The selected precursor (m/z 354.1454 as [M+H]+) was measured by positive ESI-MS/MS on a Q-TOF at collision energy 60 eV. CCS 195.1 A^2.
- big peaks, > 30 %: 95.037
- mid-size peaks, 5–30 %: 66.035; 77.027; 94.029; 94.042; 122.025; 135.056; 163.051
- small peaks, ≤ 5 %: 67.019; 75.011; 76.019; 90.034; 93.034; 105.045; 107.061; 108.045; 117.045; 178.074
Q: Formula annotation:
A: C19H19N3O4
Q: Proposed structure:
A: COc1ccc(-c2noc(-c3ccnc(OC4CCC4)c3)n2)cc1OC
Q: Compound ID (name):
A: 2-cyclobutoxy-4-[3-(3,4-dimethoxyphenyl)-1,2,4-oxadiazol-5-yl]pyridine
